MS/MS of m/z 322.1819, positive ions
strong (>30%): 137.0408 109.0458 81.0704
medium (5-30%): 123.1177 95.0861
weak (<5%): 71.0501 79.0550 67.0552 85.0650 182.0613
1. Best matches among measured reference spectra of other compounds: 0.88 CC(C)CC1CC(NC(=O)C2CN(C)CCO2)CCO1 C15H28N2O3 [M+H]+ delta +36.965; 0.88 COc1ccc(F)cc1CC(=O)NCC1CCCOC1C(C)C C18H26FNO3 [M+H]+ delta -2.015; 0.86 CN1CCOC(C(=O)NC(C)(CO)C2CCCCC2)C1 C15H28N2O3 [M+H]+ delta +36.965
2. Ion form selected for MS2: [M+H]+
3. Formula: C18H24FNO3
4. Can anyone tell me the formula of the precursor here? C18H25FNO3+
5. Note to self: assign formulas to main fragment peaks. 137.0408 C8H6FO+; 123.1177 C9H15+; 109.0458 C7H6F+; 95.0861 C7H11+; 81.0704 C6H9+
6. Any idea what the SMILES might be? CC(C)(CNC(=O)C1Cc2cc(F)ccc2O1)C1CCCCO1
7. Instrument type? Bruker timsTOF Pro 2
8. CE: 40 eV
9. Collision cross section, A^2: 175.4
